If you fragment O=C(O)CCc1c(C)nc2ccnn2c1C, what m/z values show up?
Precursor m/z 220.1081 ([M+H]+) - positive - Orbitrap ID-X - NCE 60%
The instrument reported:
42.0337 12
53.0383 46
65.0383 8
67.0539 10
69.0444 6
80.0491 9
93.0570 51
94.0649 32
106.0649 9
108.0554 13
119.0601 19
123.0915 8
133.0759 14
134.0837 67
136.0867 7
146.0712 12
147.0790 30
152.0943 10
160.0868 100
161.0948 84
